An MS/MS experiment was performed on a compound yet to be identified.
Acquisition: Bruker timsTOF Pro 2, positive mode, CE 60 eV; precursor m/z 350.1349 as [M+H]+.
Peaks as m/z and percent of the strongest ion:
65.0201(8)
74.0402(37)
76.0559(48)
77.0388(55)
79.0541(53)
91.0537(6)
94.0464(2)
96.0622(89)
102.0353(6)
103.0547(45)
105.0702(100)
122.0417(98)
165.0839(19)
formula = C14H21F2N3O3S
smiles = Cc1ccc(C)c(S(=O)(=O)NCCNC(=O)N(C)CC(F)F)c1
